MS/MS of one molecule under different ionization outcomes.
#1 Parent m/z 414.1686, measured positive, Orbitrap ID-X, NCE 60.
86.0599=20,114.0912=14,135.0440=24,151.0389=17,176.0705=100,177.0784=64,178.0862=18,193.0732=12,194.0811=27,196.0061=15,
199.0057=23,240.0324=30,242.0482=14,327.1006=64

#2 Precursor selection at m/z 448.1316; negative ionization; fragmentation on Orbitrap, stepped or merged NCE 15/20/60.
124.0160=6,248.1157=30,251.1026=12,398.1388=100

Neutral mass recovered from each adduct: 413.1613 from 414.1686 as [M+H]+; 413.1622 from 448.1316 as [M+Cl]-.
1. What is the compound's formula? C18H27N3O6S
2. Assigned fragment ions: from the [M+H]+ precursor, 327.1006 C14H19N2O5S+, 240.0324 C10H10NO4S+, 177.0784 C10H11NO2+, 176.0705 C10H10NO2+, 135.0440 C8H7O2+
3. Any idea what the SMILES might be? C1CN(S(=O)(=O)c2ccc(OC)c(C(=O)NCCN3CCOCC3)c2)CCO1
